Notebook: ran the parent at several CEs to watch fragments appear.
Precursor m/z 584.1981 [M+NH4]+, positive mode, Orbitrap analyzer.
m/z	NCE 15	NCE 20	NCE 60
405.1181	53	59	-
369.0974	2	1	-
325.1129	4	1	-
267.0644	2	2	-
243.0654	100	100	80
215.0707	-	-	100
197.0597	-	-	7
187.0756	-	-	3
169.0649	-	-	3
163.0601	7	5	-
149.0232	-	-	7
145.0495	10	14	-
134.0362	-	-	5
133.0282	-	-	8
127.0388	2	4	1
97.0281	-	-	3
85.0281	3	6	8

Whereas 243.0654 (C14H11O4+) is the most intense fragment under gentle conditions, 215.0707 (C13H11O3+) prevails under harsh ones.
FRAGMENTS: 405.1181 C20H21O9+; 243.0654 C14H11O4+; 215.0707 C13H11O3+; 145.0495 C6H9O4+
FORMULA: C26H30O14
CLASS: Phenylpropanoids and polyketides / 2-arylbenzofuran flavonoids
NP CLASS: Shikimates and Phenylpropanoids > Isoflavonoids
SMILES: OCC1OC(Oc2cc(O)cc(-c3cc4ccc(OC5OC(CO)C(O)C(O)C5O)cc4o3)c2)C(O)C(O)C1O
NAME: Mulberroside F
